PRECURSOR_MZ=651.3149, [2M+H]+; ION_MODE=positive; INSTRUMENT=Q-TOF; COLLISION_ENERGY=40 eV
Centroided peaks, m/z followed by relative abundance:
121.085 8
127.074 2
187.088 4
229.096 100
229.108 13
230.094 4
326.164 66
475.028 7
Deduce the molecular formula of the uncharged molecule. C17H19N5O2. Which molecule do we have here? 1-cyclopentyl-2-oxo-N-[(1H-pyrazol-3-yl)methyl]-2,3-dihydro-1H-1,3-benzodiazole-5-carboxamide. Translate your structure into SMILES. O=C(NCc1cc[nH]n1)c1ccc2c(c1)[nH]c(=O)n2C1CCCC1.
